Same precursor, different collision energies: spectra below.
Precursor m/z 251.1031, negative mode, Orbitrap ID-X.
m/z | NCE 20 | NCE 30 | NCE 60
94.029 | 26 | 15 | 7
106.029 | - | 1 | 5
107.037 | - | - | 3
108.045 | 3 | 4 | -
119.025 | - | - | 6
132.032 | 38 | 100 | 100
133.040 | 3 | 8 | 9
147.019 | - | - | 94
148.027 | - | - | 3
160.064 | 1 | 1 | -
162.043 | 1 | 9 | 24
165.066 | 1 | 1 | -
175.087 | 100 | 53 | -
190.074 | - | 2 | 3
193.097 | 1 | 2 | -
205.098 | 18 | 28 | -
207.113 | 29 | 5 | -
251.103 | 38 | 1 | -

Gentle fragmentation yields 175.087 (C10H11N2O-) as the main ion, while stronger fragmentation makes 132.032 (C7H4N2O-) the main ion.
Question: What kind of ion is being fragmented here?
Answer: [M-H]-
Question: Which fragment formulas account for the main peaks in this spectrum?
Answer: 207.113 C11H15N2O2-; 205.098 C11H13N2O2-; 175.087 C10H11N2O-; 162.043 C8H6N2O2-; 147.019 C7H3N2O2-; 132.032 C7H4N2O-; 94.029 C5H4NO-
Question: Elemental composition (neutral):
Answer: C12H16N2O4
Question: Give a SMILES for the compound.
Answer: CCCN(CC(=O)O)C(=O)c1cccnc1OC
